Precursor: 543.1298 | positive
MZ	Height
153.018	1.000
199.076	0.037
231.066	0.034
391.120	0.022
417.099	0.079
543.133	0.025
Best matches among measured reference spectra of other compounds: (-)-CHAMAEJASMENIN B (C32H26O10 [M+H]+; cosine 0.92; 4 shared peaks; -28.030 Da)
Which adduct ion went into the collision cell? [M+H]+
Based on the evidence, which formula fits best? C30H22O10
Based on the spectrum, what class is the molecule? Biflavonoids and polyflavonoids
Propose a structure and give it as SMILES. O=C1c2c(O)cc(O)cc2OC(c2ccc(O)cc2)C1C1C(=O)c2c(O)cc(O)cc2OC1c1ccc(O)cc1
MS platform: Orbitrap ID-X
Energy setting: NCE 15
